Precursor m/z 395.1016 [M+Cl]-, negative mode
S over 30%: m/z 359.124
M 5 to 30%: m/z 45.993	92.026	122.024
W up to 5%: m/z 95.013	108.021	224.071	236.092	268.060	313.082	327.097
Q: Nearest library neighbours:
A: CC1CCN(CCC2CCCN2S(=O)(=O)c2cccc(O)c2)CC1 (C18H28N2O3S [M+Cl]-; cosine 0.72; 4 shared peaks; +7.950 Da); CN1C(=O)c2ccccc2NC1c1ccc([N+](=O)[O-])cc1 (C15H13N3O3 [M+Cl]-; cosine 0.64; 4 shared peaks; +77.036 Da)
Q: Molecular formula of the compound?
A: C18H20N2O6
Q: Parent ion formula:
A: C18H20ClN2O6-
Q: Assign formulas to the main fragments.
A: 359.124 C18H19N2O6-; 236.092 C12H14NO4-; 122.024 C6H4NO2-; 45.993 NO2-
Q: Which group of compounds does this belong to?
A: Hydropyridines
Q: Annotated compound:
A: nitrendipine
Q: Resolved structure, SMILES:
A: CCOC(=O)C1=C(C)NC(C)=C(C(=O)OC)C1c1cccc([N+](=O)[O-])c1
Q: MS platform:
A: Orbitrap ID-X
Q: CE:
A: merged NCE 15/20/60
